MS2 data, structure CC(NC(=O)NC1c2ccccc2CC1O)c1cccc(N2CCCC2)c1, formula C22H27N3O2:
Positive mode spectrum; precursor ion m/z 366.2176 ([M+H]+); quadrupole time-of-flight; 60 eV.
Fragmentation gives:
M/Z|rel_int|annotation
77.0394|7|C6H5+
79.0552|9|C6H7+
91.0551|8|C7H7+
103.0549|14|C8H7+
105.0708|41|C8H9+
115.0550|10|C9H7+
117.0580|7|C8H7N+
130.0666|9|C9H8N+
132.0815|35|C9H10N+
133.0671|67|C9H9O+
146.0970|10|C10H12N+
147.1047|7|C10H13N+
172.1128|66|C12H14N+
174.1288|100|C12H16N+
175.0873|31|C10H11N2O+
217.1342|11|C13H17N2O+
